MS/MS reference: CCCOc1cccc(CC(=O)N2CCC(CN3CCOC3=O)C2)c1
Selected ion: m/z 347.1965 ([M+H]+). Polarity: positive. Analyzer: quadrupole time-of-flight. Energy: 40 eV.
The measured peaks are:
{171.114, 100}  {154.087, 7}  {149.097, 47}  {142.087, 14}  {107.050, 15}  {100.040, 8}  {84.082, 6}  {82.066, 4}
CCS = 186.4
